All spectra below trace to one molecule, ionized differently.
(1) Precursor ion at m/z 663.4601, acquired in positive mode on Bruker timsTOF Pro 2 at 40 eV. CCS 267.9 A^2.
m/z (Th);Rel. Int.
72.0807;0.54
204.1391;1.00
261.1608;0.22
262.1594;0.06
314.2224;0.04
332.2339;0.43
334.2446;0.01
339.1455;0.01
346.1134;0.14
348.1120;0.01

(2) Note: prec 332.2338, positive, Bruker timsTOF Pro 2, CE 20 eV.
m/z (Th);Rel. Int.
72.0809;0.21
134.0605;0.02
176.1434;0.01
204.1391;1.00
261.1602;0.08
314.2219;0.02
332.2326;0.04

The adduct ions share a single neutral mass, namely 331.2264 from 663.4601 as [2M+H]+; 331.2265 from 332.2338 as [M+H]+.
formula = C19H29N3O2
fragments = from the [M+H]+ precursor, 261.1602 C15H21N2O2+, 204.1391 C13H18NO+, 72.0809 C4H10N+
smiles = Cc1c(NC(C)C(C)C)cccc1C(=O)NCC(=O)N1CCCC1
